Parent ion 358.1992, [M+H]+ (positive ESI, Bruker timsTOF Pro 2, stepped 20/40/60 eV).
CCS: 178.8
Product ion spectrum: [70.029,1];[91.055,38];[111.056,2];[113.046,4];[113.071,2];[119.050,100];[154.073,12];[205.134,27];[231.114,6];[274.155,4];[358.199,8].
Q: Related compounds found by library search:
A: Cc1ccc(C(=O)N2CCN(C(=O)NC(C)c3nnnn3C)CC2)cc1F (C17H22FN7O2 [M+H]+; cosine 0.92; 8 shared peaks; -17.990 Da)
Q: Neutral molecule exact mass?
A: 357.1913
Q: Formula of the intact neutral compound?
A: C17H23N7O2
Q: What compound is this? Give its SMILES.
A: Cc1ccc(C(=O)N2CCN(C(=O)NC(C)c3nnnn3C)CC2)cc1
Q: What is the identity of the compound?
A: N-[1-(1-methyl-1H-1,2,3,4-tetrazol-5-yl)ethyl]-4-(4-methylbenzoyl)piperazine-1-carboxamide
